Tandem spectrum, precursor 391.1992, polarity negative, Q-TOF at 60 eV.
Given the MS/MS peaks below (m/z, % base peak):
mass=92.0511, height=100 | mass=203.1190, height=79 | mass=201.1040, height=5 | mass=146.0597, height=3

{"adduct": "[M+HCOO]-", "candidate_formulas": "C18H26N4O3 (+1.5 ppm), C18H34O2S2 (+2.8 ppm), C13H27ClN8O (+3.9 ppm), C12H27N8O2P (+4.4 ppm), C12H28F2N4O5 (-5.1 ppm); 28 CHNOPSFCl formulas within 10 ppm", "formula": "C18H26N4O3", "precursor_ion": "C19H27N4O5-", "groups": "amide; urea; benzene ring; piperidine", "smiles": "CC(NC(=O)N1CCC(C(=O)Nc2ccccc2)CC1)C(=O)N(C)C"}
